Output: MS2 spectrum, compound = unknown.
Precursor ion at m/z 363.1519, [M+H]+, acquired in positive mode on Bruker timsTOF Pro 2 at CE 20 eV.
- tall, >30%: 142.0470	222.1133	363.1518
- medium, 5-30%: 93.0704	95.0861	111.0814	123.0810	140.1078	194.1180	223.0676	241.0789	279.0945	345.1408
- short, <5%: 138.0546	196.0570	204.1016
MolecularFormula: C19H20F2N2O3. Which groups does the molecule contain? amide, lactam, benzene ring, aryl fluoride, alkyne. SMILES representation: C#CC(NC(=O)C1CC(=O)N(c2ccc(F)c(F)c2)C1)C1CCOCC1.
